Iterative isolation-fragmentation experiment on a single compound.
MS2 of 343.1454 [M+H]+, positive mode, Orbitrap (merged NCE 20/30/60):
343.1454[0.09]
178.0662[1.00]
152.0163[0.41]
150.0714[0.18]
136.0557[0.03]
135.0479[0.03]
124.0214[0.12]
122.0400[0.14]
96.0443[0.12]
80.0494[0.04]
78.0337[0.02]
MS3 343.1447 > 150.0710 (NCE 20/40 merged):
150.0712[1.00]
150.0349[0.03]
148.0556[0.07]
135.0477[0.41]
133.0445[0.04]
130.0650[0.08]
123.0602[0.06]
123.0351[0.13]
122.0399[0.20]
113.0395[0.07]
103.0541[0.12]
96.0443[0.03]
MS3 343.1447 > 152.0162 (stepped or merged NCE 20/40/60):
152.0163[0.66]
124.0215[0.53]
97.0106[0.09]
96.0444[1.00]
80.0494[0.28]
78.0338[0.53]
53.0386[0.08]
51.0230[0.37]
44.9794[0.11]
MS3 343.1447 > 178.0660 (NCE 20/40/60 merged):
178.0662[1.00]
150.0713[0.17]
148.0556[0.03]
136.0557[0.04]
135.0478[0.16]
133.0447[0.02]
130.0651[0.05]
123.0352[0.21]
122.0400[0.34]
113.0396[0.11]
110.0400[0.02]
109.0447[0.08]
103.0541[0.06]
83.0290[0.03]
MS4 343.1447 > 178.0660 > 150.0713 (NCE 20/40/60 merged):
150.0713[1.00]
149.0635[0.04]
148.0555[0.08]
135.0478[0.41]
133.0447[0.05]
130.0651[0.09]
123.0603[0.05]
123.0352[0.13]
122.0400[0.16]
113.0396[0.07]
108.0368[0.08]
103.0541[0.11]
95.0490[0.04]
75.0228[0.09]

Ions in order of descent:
C19H20FN2O3+ -(C10H11NO3)-> C9H9FN+
C19H20FN2O3+ -(C9H11NO2)-> C10H9FNO+ -(CO)-> C9H9FN+
Q: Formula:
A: C19H19FN2O3
Q: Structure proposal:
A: Cc1ccccc1OCC(=O)NC1CC(=O)N(c2ccc(F)cc2)C1
